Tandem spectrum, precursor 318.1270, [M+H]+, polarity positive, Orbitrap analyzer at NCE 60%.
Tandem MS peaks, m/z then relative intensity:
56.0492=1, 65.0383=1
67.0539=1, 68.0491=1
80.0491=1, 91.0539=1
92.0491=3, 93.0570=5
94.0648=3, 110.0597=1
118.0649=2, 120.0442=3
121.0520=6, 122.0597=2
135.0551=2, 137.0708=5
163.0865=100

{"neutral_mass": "317.1198", "precursor_ion": "C16H20N3O2S+", "fragments": "163.0865 C9H11N2O+, 137.0708 C7H9N2O+, 121.0520 C7H7NO+, 120.0442 C7H6NO+", "formula": "C16H19N3O2S", "rdbe": "9", "groups": "amide, thiophene", "smiles": "CC(C(=O)NCCc1cccs1)n1nc(C2CC2)ccc1=O"}
